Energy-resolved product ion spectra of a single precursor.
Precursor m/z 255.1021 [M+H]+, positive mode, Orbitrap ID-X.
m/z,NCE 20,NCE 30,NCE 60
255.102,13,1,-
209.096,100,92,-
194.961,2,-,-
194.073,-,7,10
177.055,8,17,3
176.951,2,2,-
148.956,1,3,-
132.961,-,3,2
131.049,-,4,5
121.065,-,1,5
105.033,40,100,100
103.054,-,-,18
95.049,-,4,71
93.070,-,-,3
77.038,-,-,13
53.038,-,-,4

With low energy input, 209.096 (C15H13O+) is the prominent product ion; with high energy input, 105.033 (C7H5O+) is.
1. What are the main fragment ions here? 209.096 C15H13O+; 177.055 C10H9O3+; 105.033 C7H5O+; 103.054 C8H7+; 77.038 C6H5+
2. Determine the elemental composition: C16H14O3
3. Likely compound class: Benzenoids > Benzene and substituted derivatives > Benzophenones
4. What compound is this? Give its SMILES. CC(C(=O)O)c1cccc(C(=O)c2ccccc2)c1
5. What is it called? Dexketoprofen
